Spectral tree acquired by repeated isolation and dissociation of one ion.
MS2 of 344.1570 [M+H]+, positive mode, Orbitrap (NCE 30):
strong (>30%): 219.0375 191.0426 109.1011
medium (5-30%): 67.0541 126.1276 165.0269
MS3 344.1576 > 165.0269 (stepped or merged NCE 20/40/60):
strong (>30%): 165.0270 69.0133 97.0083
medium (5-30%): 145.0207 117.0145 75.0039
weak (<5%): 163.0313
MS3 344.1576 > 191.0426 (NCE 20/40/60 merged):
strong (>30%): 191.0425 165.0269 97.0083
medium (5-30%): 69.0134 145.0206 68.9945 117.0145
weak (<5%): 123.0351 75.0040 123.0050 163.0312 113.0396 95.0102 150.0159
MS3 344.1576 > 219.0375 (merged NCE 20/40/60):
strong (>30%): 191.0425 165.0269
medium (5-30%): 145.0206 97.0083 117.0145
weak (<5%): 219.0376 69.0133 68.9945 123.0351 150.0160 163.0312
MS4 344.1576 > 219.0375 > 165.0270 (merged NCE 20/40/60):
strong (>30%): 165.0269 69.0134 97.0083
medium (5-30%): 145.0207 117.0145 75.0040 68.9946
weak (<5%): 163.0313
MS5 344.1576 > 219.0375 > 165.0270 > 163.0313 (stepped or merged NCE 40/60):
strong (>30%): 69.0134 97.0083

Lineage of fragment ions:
C16H21F3N3O2+ -(C11H17NO)-> C5H4F3N2O+
C16H21F3N3O2+ -(C9H15NO)-> C7H6F3N2O+
C16H21F3N3O2+ -(C8H15N)-> C8H6F3N2O2+ -(C3H2O)-> C5H4F3N2O+
{"formula": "C16H20F3N3O2", "smiles": "c1(C(F)(F)F)ccc(=O)n(C(C)C(=O)NCCC2=CCCCC2)n1"}
